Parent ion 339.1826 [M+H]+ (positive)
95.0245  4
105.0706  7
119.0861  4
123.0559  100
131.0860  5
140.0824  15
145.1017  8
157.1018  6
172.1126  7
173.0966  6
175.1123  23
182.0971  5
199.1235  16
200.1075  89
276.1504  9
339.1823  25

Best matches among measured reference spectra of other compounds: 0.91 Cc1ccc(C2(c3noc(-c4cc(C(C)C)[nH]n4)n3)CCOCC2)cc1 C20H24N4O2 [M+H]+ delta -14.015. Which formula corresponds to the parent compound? C19H22N4O2. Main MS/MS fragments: 199.1235 C13H15N2+; 175.1123 C12H15O+; 145.1017 C11H13+; 123.0559 C6H7N2O+; 105.0706 C8H9+. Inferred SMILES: CCn1ccc(-c2nc(C3(c4ccc(C)cc4)CCOCC3)no2)n1. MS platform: Bruker timsTOF Pro 2. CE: 20 eV. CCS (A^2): 182.6.
